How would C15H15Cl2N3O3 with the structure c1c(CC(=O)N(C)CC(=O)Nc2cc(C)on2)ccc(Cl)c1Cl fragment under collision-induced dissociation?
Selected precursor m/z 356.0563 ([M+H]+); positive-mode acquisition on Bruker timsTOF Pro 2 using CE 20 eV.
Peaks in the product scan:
m/z=99.055, rel_int=42; m/z=170.092, rel_int=175; m/z=230.014, rel_int=310; m/z=258.009, rel_int=999
Collision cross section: 172.2
